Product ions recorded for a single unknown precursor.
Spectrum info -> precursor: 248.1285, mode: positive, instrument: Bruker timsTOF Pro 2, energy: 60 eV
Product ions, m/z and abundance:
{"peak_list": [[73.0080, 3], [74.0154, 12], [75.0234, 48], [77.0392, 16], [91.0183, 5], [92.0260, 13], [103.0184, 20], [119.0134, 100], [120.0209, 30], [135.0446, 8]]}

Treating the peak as [M+H]+ leaves a neutral of 248.1285 - 1.0073 = 247.1212 Da.
Even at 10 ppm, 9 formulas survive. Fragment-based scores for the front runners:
C14H17NO3 +1.5 ppm, 100%
C9H18ClN5O +5.0 ppm, 54%
C8H18N5O2P +5.7 ppm, 16%
C7H14FN7O2 +7.8 ppm, 31%
C12H14FN5 -8.5 ppm, 31%
Fragment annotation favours C14H17NO3, with a +1.5 ppm error and RDBE of 7.
Proposed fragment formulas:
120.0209 C7H4O2+, loss of C7H14NO
119.0134 C7H3O2+, loss of C7H15NO
103.0184 C7H3O+, loss of C7H15NO2
92.0260 C6H4O+, loss of C8H14NO2
77.0392 C6H5+, loss of C8H13NO3; phenyl
75.0234 C6H3+, loss of C8H15NO3
74.0154 C6H2+, loss of C8H16NO3
Fragment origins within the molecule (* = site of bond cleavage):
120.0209 *OC(=O)c1ccc(*)cc1
119.0134 *OC(=O)c1ccc(*)cc1
77.0392 *c1ccc(*)cc1
75.0234 *c1ccc(*)cc1
The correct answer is methyl 4-[cyclopropyl(ethyl)carbamoyl]benzoate, C14H17NO3, SMILES CCN(C(=O)c1ccc(C(=O)OC)cc1)C1CC1.
